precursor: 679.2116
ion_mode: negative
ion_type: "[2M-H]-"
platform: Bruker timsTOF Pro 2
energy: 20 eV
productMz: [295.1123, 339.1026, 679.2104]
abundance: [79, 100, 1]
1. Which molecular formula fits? C15H20N2O5S
2. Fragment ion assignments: 295.1123 C14H19N2O3S-
3. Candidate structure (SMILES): CS(=O)(=O)N1CCCC(C(=O)NC(C(=O)O)c2ccccc2)C1
